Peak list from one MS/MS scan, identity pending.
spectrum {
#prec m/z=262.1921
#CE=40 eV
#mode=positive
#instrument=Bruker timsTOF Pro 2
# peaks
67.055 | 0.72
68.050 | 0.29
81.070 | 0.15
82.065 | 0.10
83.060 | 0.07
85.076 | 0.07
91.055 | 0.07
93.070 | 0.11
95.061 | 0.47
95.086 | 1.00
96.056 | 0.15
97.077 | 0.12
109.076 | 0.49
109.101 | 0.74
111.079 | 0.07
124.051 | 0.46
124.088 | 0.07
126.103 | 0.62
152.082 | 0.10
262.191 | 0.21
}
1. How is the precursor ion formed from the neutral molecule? [M+H]+
2. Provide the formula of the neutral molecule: C15H23N3O
3. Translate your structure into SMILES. CCN(C(=O)CC1CC2CCC1C2)c1cnn(C)c1
